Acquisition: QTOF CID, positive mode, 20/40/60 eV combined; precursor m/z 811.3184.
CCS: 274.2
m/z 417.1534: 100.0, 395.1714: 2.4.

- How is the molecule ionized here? [2M+Na]+
- Predicted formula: C21H22N4O4
- Molecular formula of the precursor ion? C42H44N8NaO8+
